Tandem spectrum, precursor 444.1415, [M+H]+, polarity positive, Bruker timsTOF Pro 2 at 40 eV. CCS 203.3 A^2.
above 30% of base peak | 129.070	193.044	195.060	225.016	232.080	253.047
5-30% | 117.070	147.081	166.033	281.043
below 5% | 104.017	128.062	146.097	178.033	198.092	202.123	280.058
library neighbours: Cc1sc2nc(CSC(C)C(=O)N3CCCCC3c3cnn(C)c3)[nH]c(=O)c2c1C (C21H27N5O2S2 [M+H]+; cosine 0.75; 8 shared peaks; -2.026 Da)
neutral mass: 443.1337
candidate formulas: C20H19F2N7OS (+0.5 ppm), C22H25N3O3S2 (+1.1 ppm), C16H27F2N3O5S2 (-4.1 ppm), C16H31Cl2F3NO3P (-6.4 ppm), C12H27ClN9O3PS (-9.4 ppm); 232 CHNOPSFCl formulas within 10 ppm
formula: C22H25N3O3S2
smiles: Cc1sc2nc(CSC(C)C(=O)NC3(CO)Cc4ccccc4C3)[nH]c(=O)c2c1C
